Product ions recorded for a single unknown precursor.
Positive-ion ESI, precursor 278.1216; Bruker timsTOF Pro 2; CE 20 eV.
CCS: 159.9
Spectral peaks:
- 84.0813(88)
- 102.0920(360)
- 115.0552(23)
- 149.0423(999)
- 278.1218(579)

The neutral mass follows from [M+H]+ as 278.1216 - 1.0073 = 277.1143 Da.
With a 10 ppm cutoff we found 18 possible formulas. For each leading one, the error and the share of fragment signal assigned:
C15H19NO2S +2.4 ppm, 100%
C12H18ClF2N3 -5.1 ppm, 74%
C12H17F2NO4 +6.3 ppm, 100%
C8H16FN7OS +8.0 ppm, 100%
Fragment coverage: C15H19NO2S equals C12H17F2NO4. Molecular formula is C15H19NO2S (+2.4 ppm, RDBE 7).
Breaking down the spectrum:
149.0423 C9H9S+, loss of C6H11NO2
102.0920 C5H12NO+, loss of C10H8OS
84.0813 C5H10N+, loss of C10H10O2S
Assign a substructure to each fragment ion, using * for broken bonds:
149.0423 *C1SCCc2ccccc21
102.0920 *N1CCCC1CO
84.0813 *CC1CCCN1*
Output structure O=C(C1SCCc2ccccc21)N1CCCC1CO, formula C15H19NO2S.
